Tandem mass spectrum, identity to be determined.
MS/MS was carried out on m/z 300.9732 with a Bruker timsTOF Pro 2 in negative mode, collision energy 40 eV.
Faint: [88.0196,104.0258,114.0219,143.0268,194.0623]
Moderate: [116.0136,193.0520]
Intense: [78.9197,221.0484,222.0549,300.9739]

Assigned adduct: [M-H]-. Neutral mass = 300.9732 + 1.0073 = 301.9805 Da.
The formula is C12H7BrN4O (+0.5 ppm, RDBE 11).
Taking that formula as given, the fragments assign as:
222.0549 C12H6N4O-, loss of a bromine radical (Br)
221.0484 C12H5N4O-, loss of hydrogen bromide (BrH)
193.0520 C11H5N4-, loss of CHBrO
114.0219 C7H2N2-, loss of C5H4BrN2O
78.9197 Br-, loss of C12H6N4O; bromide
Which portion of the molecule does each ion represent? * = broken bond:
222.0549 *c1ccc2nc(-c3ccncn3)[nH]c(=O)c2c1
221.0484 *c1ccc2nc(-c3ccncn3)[nH]c(=O)c2c1
Top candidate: 6-bromo-2-(pyrimidin-4-yl)-3,4-dihydroquinazolin-4-one, C12H7BrN4O, SMILES c1(-c2nc3ccc(Br)cc3c(=O)[nH]2)ccncn1
